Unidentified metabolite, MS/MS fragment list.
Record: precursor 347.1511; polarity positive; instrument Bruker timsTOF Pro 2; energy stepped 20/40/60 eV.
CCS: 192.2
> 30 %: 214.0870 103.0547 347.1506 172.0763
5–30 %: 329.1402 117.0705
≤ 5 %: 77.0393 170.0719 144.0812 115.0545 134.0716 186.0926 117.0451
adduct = [M+H]+
fragments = 329.1402 C20H17N4O+, 214.0870 C13H12NO2+, 172.0763 C11H10NO+, 170.0719 C10H8N3+, 77.0393 C6H5+
neutral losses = H2O (water) to 329.1402
formula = C20H18N4O2
smiles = Cc1nc(CCC(=O)Nc2ccc3c[nH]nc3c2)oc1-c1ccccc1
